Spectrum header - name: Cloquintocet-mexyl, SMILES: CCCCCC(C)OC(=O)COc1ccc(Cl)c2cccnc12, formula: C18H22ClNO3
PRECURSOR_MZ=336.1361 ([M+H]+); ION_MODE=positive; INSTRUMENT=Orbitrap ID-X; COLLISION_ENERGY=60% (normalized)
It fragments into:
mz:57.0698 int:11
mz:151.0183 int:5
mz:162.0105 int:2
mz:179.0134 int:100
mz:180.0214 int:3
mz:192.0214 int:92
mz:238.0273 int:2
